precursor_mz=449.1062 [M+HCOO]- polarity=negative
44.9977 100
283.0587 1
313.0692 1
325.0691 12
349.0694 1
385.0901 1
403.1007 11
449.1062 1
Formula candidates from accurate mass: C19H18ClF5N2 (+0.3 ppm), C14H25ClO11 (-1.3 ppm), C12H20F3N4O6P (+1.8 ppm), C14H26FO8PS (+2.5 ppm), C21H21FO5S (-3.4 ppm); 99 CHNOPSFCl formulas within 5 ppm
Formula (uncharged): C21H21FO5S
Annotated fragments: 403.1007 C21H20FO5S-
Structure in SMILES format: OCC1OC(c2ccc(F)c(Cc3cc4ccccc4s3)c2)C(O)C(O)C1O
Any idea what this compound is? Ipragliflozin
MS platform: Orbitrap ID-X
Energy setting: NCE 20%
